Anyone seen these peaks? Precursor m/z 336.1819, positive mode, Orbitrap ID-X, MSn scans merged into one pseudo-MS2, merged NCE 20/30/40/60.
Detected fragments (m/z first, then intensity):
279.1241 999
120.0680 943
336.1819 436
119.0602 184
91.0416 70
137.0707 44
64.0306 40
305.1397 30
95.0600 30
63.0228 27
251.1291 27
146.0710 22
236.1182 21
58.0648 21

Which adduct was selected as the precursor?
[M+H]+
What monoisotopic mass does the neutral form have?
335.1746
Assign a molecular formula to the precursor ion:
C19H22N5O+
Peak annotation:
305.1397 C18H17N4O+; 279.1241 C16H15N4O+; 120.0680 C7H8N2+; 119.0602 C7H7N2+; 91.0416 C6H5N+
Which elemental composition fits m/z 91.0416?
C6H5N+
Neutral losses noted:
CH5N (methylamine) to 305.1397
Predicted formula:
C19H21N5O
What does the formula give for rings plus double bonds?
12
Functional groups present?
tertiary amine; benzene ring; pyridine; piperazine
Top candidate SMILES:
Cc1cccc(-c2noc(-c3ccc(N4CCN(C)CC4)nc3)n2)c1
Identified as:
1-METHYL-4-{5-[3-(3-METHYLPHENYL)-1,2,4-OXADIAZOL-5-YL]PYRIDIN-2-YL}PIPERAZINE
